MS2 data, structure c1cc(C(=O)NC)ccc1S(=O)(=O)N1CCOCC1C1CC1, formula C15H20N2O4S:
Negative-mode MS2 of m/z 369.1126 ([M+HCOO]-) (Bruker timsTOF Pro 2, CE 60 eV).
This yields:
Intense [over 30%]: [123.0663, 139.9933]
Moderate [5 to 30%]: [81.0344, 93.0339, 132.0177, 190.0531, 190.0574]
Ion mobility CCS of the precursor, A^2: 183.7
